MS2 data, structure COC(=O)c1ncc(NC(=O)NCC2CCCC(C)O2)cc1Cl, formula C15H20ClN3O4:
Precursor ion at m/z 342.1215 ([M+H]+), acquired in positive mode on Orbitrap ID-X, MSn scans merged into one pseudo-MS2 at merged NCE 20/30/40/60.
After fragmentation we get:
• Masse 145.0162, Int. 100 (C5H6ClN2O+)
• Masse 155.0006, Int. 88 (C6H4ClN2O+)
• Masse 173.0112, Int. 74 (C6H6ClN2O2+)
• Masse 198.9904, Int. 61 (C7H4ClN2O3+)
• Masse 170.9955, Int. 57 (C6H4ClN2O2+)
• Masse 99.9947, Int. 33
• Masse 127.0056, Int. 32 (C5H4ClN2+)
• Masse 328.1060, Int. 32 (C14H19ClN3O4+)
• Masse 115.9897, Int. 28
• Masse 91.0290, Int. 21 (C5H3N2+)
• Masse 73.9791, Int. 17
• Masse 90.0104, Int. 14
• Masse 48.9839, Int. 12
• Masse 124.9900, Int. 12 (C5H2ClN2+)
• Masse 92.0368, Int. 12 (C5H4N2+)
• Masse 64.0181, Int. 12 (C4H2N+)
• Masse 310.0956, Int. 11 (C14H17ClN3O3+)
• Masse 198.0064, Int. 10 (C7H5ClN3O2+)
• Masse 95.0854, Int. 9 (C7H11+)
• Masse 72.9838, Int. 7
